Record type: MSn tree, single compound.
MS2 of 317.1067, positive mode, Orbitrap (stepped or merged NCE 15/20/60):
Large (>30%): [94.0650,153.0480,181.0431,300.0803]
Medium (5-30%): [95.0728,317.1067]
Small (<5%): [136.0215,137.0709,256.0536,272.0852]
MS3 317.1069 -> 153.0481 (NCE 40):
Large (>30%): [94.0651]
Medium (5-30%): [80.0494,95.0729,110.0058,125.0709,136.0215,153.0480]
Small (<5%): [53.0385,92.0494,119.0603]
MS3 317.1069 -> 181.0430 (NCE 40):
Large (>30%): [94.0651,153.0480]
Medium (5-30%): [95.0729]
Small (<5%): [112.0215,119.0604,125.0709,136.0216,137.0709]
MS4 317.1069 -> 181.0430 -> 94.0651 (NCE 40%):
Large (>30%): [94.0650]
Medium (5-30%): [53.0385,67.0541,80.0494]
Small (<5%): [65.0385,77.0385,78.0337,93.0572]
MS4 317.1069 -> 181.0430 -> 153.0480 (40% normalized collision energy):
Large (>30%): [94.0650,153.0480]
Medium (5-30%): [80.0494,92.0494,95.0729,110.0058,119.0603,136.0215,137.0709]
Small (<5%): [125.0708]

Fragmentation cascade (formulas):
C15H17N4O2S+ -(C8H8N2O2)-> C7H9N2S+
C15H17N4O2S+ -(C7H8N2O)-> C8H9N2OS+ -(C2HNOS)-> C6H8N+
C15H17N4O2S+ -(C7H8N2O)-> C8H9N2OS+ -(CO)-> C7H9N2S+
{"adduct": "[M+H]+", "formula": "C15H16N4O2S", "smiles": "Cc1cc(C)nc(SCC(=O)Nc2oc(C)c(C)c2C#N)n1"}
